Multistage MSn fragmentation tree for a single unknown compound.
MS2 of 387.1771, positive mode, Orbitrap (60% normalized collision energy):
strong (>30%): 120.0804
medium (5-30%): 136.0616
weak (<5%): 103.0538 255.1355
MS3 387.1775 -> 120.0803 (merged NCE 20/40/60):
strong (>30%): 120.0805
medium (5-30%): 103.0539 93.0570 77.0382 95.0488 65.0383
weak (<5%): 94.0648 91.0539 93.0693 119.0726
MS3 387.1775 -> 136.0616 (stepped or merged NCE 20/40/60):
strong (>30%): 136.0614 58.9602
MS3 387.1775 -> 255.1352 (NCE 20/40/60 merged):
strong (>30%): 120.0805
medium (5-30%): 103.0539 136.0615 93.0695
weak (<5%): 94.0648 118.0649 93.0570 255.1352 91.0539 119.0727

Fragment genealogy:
C18H23N6O4+ -(C10H13N5O4)-> C8H10N+
C18H23N6O4+ -(C13H17NO4)-> C5H6N5+
C18H23N6O4+ -(C5H8O4)-> C13H15N6+
Q: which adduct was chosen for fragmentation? [M+H]+. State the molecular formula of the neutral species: C18H22N6O4. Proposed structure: Nc1ccc(CCNc2ncnc3c2ncn3C2OC(CO)C(O)C2O)cc1. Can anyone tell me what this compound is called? APNEA.
